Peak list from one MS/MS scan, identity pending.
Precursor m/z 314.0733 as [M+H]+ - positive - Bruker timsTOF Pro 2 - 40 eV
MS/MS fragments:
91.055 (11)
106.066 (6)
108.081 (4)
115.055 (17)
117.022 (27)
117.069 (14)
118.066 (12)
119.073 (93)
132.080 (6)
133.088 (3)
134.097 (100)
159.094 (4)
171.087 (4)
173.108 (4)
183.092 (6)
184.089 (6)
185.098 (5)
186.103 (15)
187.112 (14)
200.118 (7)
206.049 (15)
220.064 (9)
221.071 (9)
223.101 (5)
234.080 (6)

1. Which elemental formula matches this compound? C13H16ClN3O2S
2. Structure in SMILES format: c1(CC)cccc(C)c1NS(=O)(=O)c1c(Cl)cnn1C
3. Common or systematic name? 4-chloro-N-(2-ethyl-6-methylphenyl)-1-methyl-1H-pyrazole-5-sulfonamide
